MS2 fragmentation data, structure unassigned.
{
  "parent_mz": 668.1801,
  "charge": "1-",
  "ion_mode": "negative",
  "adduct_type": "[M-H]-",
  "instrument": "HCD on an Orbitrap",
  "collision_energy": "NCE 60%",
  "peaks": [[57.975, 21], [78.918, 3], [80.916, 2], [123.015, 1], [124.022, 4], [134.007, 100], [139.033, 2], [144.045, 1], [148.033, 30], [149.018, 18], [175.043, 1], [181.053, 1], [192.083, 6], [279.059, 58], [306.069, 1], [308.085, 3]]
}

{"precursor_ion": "C35H31FN5O4S2-", "fragments": "192.083 C11H11FNO-, 149.018 C7H5N2S-, 134.007 C7H4NS-, 124.022 C6H6NS-", "formula": "C35H32FN5O4S2", "rdbe": "22", "smiles": "CN(C)CC#Cc1ccc(OCCCc2sc(N3CCc4cccc(C(=O)Nc5nc6ccccc6s5)c4C3)nc2C(=O)O)c(F)c1"}
